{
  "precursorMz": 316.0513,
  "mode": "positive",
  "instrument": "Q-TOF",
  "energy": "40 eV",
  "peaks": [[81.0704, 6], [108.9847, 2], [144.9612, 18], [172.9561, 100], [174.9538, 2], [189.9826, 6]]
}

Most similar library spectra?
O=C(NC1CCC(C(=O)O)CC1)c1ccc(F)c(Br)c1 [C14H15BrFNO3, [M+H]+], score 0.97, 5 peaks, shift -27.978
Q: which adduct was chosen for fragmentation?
[M+H]+
Monoisotopic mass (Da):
315.0429
Determine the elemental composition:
C14H15Cl2NO3
Index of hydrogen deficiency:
7
Predicted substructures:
carboxylic acid; amide; benzene ring; aryl chloride
Name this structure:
4-(2,3-dichlorobenzamido)cyclohexane-1-carboxylic acid
Predicted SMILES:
c1(Cl)c(Cl)cccc1C(=O)NC1CCC(C(=O)O)CC1
